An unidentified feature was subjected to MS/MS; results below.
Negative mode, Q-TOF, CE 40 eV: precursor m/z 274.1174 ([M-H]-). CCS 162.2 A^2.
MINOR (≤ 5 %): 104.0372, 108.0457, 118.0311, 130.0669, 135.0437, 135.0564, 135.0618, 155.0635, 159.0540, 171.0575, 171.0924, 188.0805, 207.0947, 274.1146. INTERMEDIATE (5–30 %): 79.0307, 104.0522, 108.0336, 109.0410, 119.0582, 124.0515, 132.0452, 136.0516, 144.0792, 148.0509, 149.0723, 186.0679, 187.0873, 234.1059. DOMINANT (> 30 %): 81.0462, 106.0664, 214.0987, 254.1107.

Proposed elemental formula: C12H16F3N3O. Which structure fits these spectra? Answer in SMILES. Cc1c[nH]nc1C(=O)N1CCC(CC(F)(F)F)CC1.
